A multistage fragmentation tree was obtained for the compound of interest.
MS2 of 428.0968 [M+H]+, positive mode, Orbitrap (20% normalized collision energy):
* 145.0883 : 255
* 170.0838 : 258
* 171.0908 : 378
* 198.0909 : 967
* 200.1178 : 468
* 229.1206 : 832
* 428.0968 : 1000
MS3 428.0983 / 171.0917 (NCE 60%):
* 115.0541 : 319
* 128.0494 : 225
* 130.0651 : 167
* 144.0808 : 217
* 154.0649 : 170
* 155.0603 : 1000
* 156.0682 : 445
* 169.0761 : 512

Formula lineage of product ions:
C21H23BrN3O2+, minus C10H12BrNO2 gives C11H11N2+
What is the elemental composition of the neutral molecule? C21H22BrN3O2. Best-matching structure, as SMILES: Cc1cc(Br)cc(C)c1OCC(=O)NN=Cc1c(C)n(C)c2ccccc12.
